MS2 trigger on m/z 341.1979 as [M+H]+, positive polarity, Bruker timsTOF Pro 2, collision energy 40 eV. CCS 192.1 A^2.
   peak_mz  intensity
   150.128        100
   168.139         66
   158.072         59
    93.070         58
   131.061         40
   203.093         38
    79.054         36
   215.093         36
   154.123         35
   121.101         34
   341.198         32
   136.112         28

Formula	C19H24N4O2
Fragments	215.093 C11H11N4O+; 203.093 C10H11N4O+; 168.139 C10H18NO+; 158.072 C9H8N3+; 154.123 C9H16NO+; 150.128 C10H16N+; 93.070 C7H9+; 79.054 C6H7+
Smiles	O=C(Cn1cnc(-c2ccccc2)n1)N1CCC(O)(C2CCC2)CC1
Name	1-(4-cyclobutyl-4-hydroxypiperidin-1-yl)-2-(3-phenyl-1H-1,2,4-triazol-1-yl)ethan-1-one
